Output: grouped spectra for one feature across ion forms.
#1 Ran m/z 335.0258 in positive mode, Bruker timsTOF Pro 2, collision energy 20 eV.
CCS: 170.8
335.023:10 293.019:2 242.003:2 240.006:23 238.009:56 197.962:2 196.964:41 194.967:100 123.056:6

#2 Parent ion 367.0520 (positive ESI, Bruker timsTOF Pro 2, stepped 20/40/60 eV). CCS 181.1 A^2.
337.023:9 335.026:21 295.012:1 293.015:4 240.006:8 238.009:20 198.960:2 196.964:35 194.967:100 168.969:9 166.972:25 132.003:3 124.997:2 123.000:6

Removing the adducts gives 366.0447 from 335.0258 as [M+H-CH3OH]+, 366.0447 from 367.0520 as [M+H]+.
What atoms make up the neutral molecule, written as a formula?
C16H15ClN2O4S
Main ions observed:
from the [M+H-CH3OH]+ precursor, 238.009 C11H9ClNOS+; 194.967 C9H4ClOS+; 123.056 C6H7N2O+
Assigned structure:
COC(=O)CC1C(=O)NCCN1C(=O)c1sc2ccccc2c1Cl
